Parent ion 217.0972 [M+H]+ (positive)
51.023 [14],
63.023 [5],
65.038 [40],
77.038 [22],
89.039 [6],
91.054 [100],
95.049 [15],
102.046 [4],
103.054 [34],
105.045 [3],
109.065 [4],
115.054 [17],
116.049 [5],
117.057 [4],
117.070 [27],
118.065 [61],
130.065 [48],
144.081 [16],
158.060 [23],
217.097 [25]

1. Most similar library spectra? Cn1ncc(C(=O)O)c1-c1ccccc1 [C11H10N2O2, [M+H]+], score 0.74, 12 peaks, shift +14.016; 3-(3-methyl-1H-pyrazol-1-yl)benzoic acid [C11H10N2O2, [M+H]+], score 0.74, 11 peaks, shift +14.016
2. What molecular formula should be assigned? C12H12N2O2
3. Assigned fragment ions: 91.054 C7H7+; 89.039 C7H5+; 77.038 C6H5+
4. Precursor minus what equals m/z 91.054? C5H6N2O2
5. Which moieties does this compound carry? carboxylic acid; benzene ring; imidazole
6. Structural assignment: Cc1cccc(-c2nc(C(=O)O)c(C)[nH]2)c1
7. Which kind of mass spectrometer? Orbitrap ID-X, MSn scans merged into one pseudo-MS2
8. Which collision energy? merged NCE 20/40/60
